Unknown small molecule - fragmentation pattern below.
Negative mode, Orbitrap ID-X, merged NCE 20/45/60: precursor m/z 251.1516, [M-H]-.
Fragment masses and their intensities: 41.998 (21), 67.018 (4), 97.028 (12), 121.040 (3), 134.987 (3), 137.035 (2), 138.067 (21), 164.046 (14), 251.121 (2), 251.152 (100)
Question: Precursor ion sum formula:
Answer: C12H19N4O2-
Question: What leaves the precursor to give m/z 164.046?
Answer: C5H13N
Question: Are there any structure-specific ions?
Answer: 41.998 = cyanate
Question: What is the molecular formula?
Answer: C12H20N4O2
Question: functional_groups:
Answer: amide
Question: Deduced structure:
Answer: CC(C)CCNC(=O)C1CCn2c(n[nH]c2=O)C1
